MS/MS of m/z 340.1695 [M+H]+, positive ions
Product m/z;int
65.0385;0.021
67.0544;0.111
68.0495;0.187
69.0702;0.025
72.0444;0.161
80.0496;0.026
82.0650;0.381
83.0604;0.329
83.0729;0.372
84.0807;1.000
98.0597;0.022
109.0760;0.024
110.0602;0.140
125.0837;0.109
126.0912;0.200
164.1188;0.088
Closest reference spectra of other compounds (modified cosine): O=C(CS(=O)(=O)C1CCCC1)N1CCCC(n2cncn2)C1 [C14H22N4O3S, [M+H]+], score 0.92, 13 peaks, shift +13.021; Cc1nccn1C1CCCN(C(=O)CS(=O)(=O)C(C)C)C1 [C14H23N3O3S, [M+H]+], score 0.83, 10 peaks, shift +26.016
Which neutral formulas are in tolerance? C16H25N3O3S (+1.7 ppm), C15H27ClFNO4 (+2.8 ppm), C16H28ClF2NS (+6.8 ppm); 41 CHNOPSFCl formulas within 10 ppm
Give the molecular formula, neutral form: C16H25N3O3S
What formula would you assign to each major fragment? 126.0912 C7H12NO+, 110.0602 C6H8NO+, 84.0807 C5H10N+, 83.0729 C5H9N+, 83.0604 C4H7N2+, 82.0650 C5H8N+, 72.0444 C3H6NO+, 68.0495 C4H6N+
Write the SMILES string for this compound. n1ccn(C2CCCN(C(=O)CS(=O)(=O)C3CCCC3)C2)c1C
Chemical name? 2-(cyclopentanesulfonyl)-1-[3-(2-methyl-1H-imidazol-1-yl)piperidin-1-yl]ethan-1-one
Instrument: Bruker timsTOF Pro 2
Energy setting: 60 eV
CCS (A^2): 177.8
